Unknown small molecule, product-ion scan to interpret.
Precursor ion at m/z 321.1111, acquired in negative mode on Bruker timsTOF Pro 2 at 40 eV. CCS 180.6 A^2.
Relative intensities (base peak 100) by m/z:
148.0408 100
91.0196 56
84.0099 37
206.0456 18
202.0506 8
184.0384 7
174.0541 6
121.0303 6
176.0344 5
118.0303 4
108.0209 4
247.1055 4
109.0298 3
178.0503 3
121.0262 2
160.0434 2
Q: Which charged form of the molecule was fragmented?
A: [M-H]-
Q: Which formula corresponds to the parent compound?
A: C15H18N2O6
Q: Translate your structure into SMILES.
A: CN(CC(=O)O)C1CN(C(=O)c2cccc3c2OCO3)CC1O
